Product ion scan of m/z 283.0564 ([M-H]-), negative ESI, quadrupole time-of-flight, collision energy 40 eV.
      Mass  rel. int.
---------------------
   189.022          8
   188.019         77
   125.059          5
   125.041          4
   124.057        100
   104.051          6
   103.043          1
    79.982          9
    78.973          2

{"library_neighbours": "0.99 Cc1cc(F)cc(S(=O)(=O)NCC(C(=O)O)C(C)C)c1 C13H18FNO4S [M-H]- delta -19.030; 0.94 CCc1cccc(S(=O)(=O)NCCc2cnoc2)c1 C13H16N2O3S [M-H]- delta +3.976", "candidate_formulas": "C12H13FN2O3S (+2.1 ppm), C12H13F5S (-7.5 ppm), C12H16ClF3S (+8.2 ppm), C14H11F3O3 (-8.3 ppm); 47 CHNOPSFCl formulas within 10 ppm", "formula": "C12H13FN2O3S", "smiles": "Cc1cc(F)cc(S(=O)(=O)NCCc2cnoc2)c1"}
